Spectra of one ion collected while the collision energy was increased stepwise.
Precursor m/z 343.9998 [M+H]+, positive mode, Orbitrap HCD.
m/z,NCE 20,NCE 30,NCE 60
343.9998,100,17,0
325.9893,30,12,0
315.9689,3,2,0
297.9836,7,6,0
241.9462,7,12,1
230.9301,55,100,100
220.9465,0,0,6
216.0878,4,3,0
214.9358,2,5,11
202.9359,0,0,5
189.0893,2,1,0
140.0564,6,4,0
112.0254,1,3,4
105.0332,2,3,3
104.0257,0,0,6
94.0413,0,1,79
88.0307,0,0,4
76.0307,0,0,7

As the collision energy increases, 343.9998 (C10H11IN5O+) gives way to 230.9301 (C7H4IO+) as the dominant ion.
1. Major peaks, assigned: 325.9893 C10H9IN5+, 230.9301 C7H4IO+, 214.9358 C7H4I+
2. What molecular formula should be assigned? C10H10IN5O
3. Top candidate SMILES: CCn1nnc(NC(=O)c2ccccc2I)n1
